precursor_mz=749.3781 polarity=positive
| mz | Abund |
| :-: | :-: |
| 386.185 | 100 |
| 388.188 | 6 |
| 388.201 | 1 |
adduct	[2M+Na]+
formula	C22H25N3O2
instrument	Bruker timsTOF Pro 2
collision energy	40 eV
ccs	276.1
